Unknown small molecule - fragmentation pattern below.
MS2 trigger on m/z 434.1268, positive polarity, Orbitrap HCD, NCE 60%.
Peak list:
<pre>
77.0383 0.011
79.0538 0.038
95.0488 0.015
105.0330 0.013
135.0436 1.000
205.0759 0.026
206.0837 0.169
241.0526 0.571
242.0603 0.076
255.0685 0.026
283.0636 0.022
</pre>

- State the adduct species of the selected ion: [M+H]+
- Give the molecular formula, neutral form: C24H20ClN3O3
- Which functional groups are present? amide, benzene ring, pyridine, imidazole, aryl chloride
- Proposed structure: O=C(CCc1c(-c2ccc(Cl)cc2)nc2ccccn12)NCc1ccc2c(c1)OCO2
- Give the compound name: N-[(2H-1,3-BENZODIOXOL-5-YL)METHYL]-3-[2-(4-CHLOROPHENYL)IMIDAZO[1,2-A]PYRIDIN-3-YL]PROPANAMIDE
